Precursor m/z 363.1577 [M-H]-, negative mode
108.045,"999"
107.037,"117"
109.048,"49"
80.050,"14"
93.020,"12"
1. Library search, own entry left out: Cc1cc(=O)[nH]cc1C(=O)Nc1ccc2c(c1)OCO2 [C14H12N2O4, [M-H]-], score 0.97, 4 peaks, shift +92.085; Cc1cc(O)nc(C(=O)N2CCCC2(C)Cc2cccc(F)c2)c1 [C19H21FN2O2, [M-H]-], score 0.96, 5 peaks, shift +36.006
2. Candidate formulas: C19H20N6O2 (+0.6 ppm), C17H33O2PS2 (-2.7 ppm), C14H21ClN10 (+2.9 ppm), C13H22F2N6O4 (-5.7 ppm); 75 CHNOPSFCl formulas within 10 ppm
3. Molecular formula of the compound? C19H20N6O2
4. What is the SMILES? Cc1ccc(OCc2cccc(C(=O)N3CCCC3c3nnn[nH]3)c2)cn1
5. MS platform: Bruker timsTOF Pro 2
6. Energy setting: 60 eV
7. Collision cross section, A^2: 186.8
